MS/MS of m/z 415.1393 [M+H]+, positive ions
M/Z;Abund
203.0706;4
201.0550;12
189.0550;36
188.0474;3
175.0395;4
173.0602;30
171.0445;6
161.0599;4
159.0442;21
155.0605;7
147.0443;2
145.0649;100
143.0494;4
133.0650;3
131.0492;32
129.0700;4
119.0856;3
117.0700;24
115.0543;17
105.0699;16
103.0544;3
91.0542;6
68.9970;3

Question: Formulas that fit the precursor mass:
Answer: C22H22O8 (+1.3 ppm), C11H26F3N4O5PS (+1.6 ppm), C15H23Cl2F3N6 (+1.7 ppm), C10H23ClF4N8OS (-4.8 ppm); 97 CHNOPSFCl formulas within 5 ppm
Question: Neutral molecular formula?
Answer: C22H22O8
Question: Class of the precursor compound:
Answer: Lignans, neolignans and related compounds / Lignan lactones
Question: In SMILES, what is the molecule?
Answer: c12c(cc3c(c1O)OCO3)C(c1cc(OC)c(OC)c(OC)c1)C1C(=O)OCC1C2
Question: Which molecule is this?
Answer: beta-Peltatin
Question: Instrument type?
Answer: Orbitrap ID-X
Question: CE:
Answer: 60% (normalized)
